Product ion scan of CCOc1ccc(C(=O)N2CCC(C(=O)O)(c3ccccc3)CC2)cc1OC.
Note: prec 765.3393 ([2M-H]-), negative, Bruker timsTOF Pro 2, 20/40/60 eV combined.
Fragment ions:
151.075=38
186.096=42
294.114=382
322.142=399
338.178=1000
382.167=719
CCS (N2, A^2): 289.5
